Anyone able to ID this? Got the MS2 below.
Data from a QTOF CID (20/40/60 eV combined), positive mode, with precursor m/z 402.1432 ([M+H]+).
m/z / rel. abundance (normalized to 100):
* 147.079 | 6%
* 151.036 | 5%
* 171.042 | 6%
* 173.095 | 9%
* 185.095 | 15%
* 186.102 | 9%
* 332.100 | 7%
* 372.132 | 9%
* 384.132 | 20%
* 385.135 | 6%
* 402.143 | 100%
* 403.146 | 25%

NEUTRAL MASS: 401.1351
PRECURSOR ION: C21H19F3N3O2+
NEUTRAL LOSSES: H2O (water) to 384.132, CH2O (formaldehyde) to 372.132
FORMULA: C21H18F3N3O2
SMILES: O=C(Nc1ccc2[nH]c(C3CCCO3)nc2c1)C1CC1c1cc(F)c(F)c(F)c1
